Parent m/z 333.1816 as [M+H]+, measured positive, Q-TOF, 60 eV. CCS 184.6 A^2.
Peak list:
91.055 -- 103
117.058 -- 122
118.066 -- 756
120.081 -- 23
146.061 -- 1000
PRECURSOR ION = C18H25N2O4+
FORMULA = C18H24N2O4
RDBE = 8
GROUPS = ester; amide; methoxy; benzene ring
SMILES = CCC(=O)N1CCc2cc(C(=O)NC(C)(C)CC(=O)OC)ccc21
NAME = methyl 3-methyl-3-[(1-propanoyl-2,3-dihydro-1H-indol-5-yl)formamido]butanoate
